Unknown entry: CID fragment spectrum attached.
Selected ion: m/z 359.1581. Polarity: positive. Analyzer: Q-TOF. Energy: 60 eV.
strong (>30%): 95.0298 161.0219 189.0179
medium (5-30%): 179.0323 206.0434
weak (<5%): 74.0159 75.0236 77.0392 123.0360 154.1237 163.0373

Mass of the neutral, [M+H]+ basis: 359.1581 - 1.0073 = 358.1508 Da
Got 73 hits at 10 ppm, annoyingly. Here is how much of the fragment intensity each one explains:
C17H21F3N2O3 +1.1 ppm, 100%
C12H22ClF3N6O +3.5 ppm, 100%
C17H24F2N2O2S -5.1 ppm, 100%
Candidate C17H21F3N2O3 preferred (+1.1 ppm, RDBE 7); candidates such as C12H22ClF3N6O achieve the same coverage only with more heteroatom kinds.
Fragment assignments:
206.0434 C8H7F3NO2+, loss of C9H15NO
161.0219 C7H4F3O+, loss of C10H18N2O2
Cleavage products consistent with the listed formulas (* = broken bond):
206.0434 *NC(=O)c1cccc(OC(F)(F)F)c1
161.0219 *c1cccc(OC(F)(F)F)c1
The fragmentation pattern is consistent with O=C(NC1CCCC1N1CCC(O)C1)c1cccc(OC(F)(F)F)c1, formula C17H21F3N2O3.
